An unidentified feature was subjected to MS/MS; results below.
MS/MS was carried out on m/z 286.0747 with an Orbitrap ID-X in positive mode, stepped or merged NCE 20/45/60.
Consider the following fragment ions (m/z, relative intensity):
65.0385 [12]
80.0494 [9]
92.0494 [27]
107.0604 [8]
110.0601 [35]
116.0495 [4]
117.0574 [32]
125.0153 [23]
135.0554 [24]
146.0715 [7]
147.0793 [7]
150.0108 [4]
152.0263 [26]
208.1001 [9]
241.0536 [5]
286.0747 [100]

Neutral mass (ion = [M+H]+): 286.0747 - 1.0073 = 285.0674 Da.
formula_candidates=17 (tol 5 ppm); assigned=C15H12ClN3O; error=+1.9 ppm; rdbe=11
Key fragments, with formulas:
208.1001 C14H12N2+, loss of CHClNO
152.0263 C8H7ClN+, loss of C7H6N2O
146.0715 C8H8N3+, loss of C7H5ClO
125.0153 C7H6Cl+, loss of C8H7N3O; chlorobenzyl
117.0574 C8H7N+, loss of C7H6ClN2O
107.0604 C6H7N2+, loss of C9H6ClNO
92.0494 C6H6N+, loss of C9H7ClN2O
Matched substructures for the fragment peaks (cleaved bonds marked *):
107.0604 *Nc1cccc(N)c1
92.0494 *c1cccc(N)c1
Name: SIRT7 inhibitor 97491; Formula: C15H12ClN3O; SMILES: Nc1cccc(Nc2ncc(-c3ccc(Cl)cc3)o2)c1
